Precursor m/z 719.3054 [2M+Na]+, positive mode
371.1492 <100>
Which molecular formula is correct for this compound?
C20H20N4O2
Which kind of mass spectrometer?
Bruker timsTOF Pro 2
Energy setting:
20/40/60 eV combined
CCS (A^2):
261.1
